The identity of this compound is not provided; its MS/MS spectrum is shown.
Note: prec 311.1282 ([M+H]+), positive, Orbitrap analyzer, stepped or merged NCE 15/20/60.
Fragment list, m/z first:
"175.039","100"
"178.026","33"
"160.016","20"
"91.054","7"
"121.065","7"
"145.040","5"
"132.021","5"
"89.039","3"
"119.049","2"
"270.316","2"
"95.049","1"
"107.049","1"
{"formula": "C19H18O4", "name": "Ovalitenin B", "smiles": "COc1c(C(=O)CC(OC)c2ccccc2)ccc2occc12"}
